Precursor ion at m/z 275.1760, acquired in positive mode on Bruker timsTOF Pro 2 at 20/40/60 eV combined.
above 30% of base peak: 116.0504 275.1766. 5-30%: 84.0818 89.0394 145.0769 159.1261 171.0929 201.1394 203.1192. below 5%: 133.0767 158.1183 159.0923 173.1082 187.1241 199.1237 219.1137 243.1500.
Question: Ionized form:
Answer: [M+H]+
Question: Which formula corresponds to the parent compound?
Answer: C16H22N2O2
Question: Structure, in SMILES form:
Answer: COCC1CN(Cc2ccccc2C#N)CC(C)(C)O1
Question: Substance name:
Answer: 2-{[6-(methoxymethyl)-2,2-dimethylmorpholin-4-yl]methyl}benzonitrile
